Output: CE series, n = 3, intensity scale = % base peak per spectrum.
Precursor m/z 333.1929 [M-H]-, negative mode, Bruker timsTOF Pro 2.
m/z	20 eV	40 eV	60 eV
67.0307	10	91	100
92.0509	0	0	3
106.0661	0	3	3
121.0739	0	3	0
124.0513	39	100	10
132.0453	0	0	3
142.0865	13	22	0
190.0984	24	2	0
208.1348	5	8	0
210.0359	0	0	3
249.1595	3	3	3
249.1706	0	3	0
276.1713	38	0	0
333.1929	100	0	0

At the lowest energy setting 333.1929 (C17H25N4O3-) is the base peak; at the highest, 67.0307 (C3H3N2-) is.
Formula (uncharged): C17H26N4O3
Enter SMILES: CNC(=O)c1ccn(C2CCCN(C(=O)C3(COC)CCC3)C2)n1
What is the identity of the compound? 1-{1-[1-(methoxymethyl)cyclobutanecarbonyl]piperidin-3-yl}-N-methyl-1H-pyrazole-3-carboxamide
